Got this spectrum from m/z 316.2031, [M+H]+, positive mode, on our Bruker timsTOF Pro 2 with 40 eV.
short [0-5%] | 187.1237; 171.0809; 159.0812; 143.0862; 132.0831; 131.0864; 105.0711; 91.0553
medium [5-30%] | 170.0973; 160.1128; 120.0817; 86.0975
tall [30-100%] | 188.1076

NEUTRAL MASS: 315.1947
FORMULA: C18H25N3O2
SMILES: CN(C(=O)NC(CN1CCCC1=O)c1ccccc1)C1CCC1
NAME: 3-cyclobutyl-3-methyl-1-[2-(2-oxopyrrolidin-1-yl)-1-phenylethyl]urea
